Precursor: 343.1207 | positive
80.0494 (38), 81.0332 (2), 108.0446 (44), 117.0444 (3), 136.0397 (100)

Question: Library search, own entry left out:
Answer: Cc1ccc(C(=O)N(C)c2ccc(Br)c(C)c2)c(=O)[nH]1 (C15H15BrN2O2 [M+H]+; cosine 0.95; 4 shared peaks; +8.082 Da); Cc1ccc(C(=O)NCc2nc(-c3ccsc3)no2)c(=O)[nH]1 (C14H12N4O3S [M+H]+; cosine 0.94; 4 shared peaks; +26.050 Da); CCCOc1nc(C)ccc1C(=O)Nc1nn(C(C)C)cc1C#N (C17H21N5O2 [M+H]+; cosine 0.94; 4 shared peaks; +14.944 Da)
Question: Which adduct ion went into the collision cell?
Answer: [M+H]+
Question: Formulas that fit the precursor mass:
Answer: C18H19N2O3P (+0.3 ppm), C9H17ClF2N8O2 (+0.9 ppm), C17H15FN4O3 (+1.8 ppm), C13H23FO7S (-4.2 ppm), C12H24ClFN4S2 (+5.6 ppm); 76 CHNOPSFCl formulas within 10 ppm
Question: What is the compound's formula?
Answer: C17H15FN4O3
Question: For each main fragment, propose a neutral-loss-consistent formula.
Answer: 136.0397 C7H6NO2+; 108.0446 C6H6NO+; 80.0494 C5H6N+
Question: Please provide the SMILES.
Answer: C(C)(NC(=O)c1ccc(C)[nH]c1=O)c1nc(-c2cccc(F)c2)no1
Question: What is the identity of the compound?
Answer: N-{1-[3-(3-fluorophenyl)-1,2,4-oxadiazol-5-yl]ethyl}-6-methyl-2-oxo-1,2-dihydropyridine-3-carboxamide
Question: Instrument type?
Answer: Bruker timsTOF Pro 2
Question: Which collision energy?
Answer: 60 eV
Question: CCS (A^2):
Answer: 180.8
